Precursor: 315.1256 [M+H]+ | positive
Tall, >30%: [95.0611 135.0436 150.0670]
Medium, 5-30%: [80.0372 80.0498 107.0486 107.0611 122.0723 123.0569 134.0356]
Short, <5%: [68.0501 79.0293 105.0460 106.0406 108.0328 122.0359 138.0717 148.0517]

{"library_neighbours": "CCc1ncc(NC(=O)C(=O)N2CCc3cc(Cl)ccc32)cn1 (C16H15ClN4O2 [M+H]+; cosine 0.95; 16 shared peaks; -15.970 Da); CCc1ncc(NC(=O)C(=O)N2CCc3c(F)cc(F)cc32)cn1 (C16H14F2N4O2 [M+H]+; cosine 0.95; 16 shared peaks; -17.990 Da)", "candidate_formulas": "C13H24F2O2S2 (-0.8 ppm), C16H15FN4O2 (+1.3 ppm), C10H21Cl2FN6 (-1.8 ppm), C10H17F3N4O4 (-5.9 ppm), C11H24ClN2O4P (+6.7 ppm); 47 CHNOPSFCl formulas within 10 ppm", "formula": "C16H15FN4O2", "rdbe": "11", "smiles": "CCc1ncc(NC(=O)C(=O)N2CCc3cccc(F)c32)cn1", "instrument": "Bruker timsTOF Pro 2", "collision_energy": "60 eV", "ccs": "177.6"}
